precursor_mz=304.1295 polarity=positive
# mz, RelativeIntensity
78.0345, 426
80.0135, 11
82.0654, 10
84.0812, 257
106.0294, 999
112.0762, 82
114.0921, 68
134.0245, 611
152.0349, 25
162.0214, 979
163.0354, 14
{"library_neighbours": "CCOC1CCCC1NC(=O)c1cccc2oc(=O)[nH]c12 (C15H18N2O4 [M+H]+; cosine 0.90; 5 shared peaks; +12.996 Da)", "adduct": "[M+H]+", "neutral_mass": "303.1219", "candidate_formulas": "C15H17N3O4 (+1.0 ppm), C13H22FN3S2 (-5.6 ppm), C7H22ClN7O2S (-7.3 ppm), C14H20F2NO2P (+7.4 ppm), C8H22FN5O2S2 (+7.7 ppm); 37 CHNOPSFCl formulas within 10 ppm", "formula": "C15H17N3O4", "fragments": "134.0245 C7H4NO2+, 112.0762 C6H10NO+, 106.0294 C6H4NO+, 84.0812 C5H10N+, 78.0345 C5H4N+", "groups": "amide, benzene ring, piperidine", "smiles": "CNC(=O)C1CCCN(C(=O)c2ccc3oc(=O)[nH]c3c2)C1", "instrument": "Bruker timsTOF Pro 2", "collision_energy": "60 eV", "ccs": "171.8"}
